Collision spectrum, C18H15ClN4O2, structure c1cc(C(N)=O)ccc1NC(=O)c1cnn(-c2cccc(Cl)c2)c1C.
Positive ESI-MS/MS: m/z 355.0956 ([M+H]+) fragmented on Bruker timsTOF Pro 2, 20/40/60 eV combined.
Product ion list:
strong (>30%): 219.0324 338.0695 355.0962
medium (5-30%): 152.0268 111.0001 156.0683 155.0603 184.0632 164.0270 150.0110
weak (<5%): 120.0451 193.0528
CCS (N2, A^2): 195.9
